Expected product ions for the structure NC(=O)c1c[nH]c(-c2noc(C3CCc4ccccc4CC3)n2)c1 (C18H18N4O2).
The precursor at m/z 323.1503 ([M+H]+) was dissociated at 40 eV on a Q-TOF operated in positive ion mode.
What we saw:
| m/z | rel. int. |
|---|---|
| 145.102 | 100 |
| 117.071 | 39 |
| 91.055 | 14 |
| 130.078 | 11 |
| 108.056 | 11 |
| 143.086 | 9 |
| 105.071 | 8 |
| 115.055 | 5 |
| 129.071 | 2 |
| 128.063 | 2 |
| 103.055 | 2 |
| 134.036 | 2 |
Collision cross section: 192.1
